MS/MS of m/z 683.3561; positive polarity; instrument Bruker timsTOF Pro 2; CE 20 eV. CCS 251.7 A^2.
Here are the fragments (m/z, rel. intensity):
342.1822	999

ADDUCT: [2M+H]+
NEUTRAL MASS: 341.1739
FORMULA: C19H23N3O3
